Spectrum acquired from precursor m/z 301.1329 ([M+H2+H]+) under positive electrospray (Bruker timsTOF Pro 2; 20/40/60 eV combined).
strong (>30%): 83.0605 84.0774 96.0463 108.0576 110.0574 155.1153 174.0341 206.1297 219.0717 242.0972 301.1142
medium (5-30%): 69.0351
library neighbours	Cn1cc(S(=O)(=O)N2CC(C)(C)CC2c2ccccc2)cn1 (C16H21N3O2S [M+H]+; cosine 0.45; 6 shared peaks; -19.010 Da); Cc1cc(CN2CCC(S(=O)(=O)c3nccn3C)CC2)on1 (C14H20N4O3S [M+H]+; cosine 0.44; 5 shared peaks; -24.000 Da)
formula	C12H18N4O3S
smiles	CN1CC2C(CCCN2S(=O)(=O)c2ccnn2C)C1=O
name	(4aR,7aS)-6-methyl-1-[(1-methyl-1H-pyrazol-5-yl)sulfonyl]-octahydro-1H-pyrrolo[3,4-b]pyridin-5-one
